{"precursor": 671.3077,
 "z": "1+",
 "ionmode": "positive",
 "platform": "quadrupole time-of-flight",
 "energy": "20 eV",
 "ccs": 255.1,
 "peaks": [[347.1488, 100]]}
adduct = [2M+Na]+
formula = C18H20N4O2
precursor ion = C36H40N8NaO4+
